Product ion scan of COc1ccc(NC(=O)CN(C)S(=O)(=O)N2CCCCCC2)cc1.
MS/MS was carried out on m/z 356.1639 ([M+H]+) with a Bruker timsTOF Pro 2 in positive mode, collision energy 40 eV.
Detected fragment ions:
69.070   2 = C5H9+, 70.065   4 = C4H8N+, 96.081   7 = C6H10N+, 98.097   20 = C6H12N+, 100.113   31 = C6H14N+, 108.012   29 = C2H6NO2S+, 122.061   100 = C7H8NO+, 134.061   10 = C8H8NO+, 136.076   10 = C8H10NO+, 137.083   8 = C8H11NO+, 149.048   5 = C8H7NO2+, 150.055   7 = C8H8NO2+, 162.059   46 = C6H12NO2S+, 164.055   3, 165.103   4 = C9H13N2O+, 193.098   10 = C10H13N2O2+, 205.101   41 = C8H17N2O2S+, 207.097   3, 257.060   3 = C10H13N2O4S+
Ion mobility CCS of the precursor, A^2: 183.0
